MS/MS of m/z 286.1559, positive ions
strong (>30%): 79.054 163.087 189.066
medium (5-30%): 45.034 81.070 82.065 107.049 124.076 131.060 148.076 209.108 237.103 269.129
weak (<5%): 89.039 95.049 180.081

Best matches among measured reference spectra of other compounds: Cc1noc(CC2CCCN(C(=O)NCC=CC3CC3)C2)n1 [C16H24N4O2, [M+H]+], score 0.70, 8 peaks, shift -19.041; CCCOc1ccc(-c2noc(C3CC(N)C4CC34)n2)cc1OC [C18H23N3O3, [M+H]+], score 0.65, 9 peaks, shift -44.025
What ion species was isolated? [M+H]+
Formulas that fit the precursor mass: C10H25Cl2N5 (-0.3 ppm), C9H19N9S (+0.7 ppm), C13H20FN3O3 (-0.9 ppm), C7H21FN7O2P (+2.8 ppm), C16H19N3O2 (+3.1 ppm); 10 CHNOPSFCl formulas within 5 ppm
Candidate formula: C16H19N3O2
Give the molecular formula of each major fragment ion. 189.066 C10H9N2O2+; 163.087 C9H11N2O+; 79.054 C6H7+
What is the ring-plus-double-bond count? 9
Assigned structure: COCc1ccc(-c2noc(C3CC(N)C4CC34)n2)cc1
Instrument: Orbitrap ID-X
CE: NCE 30%
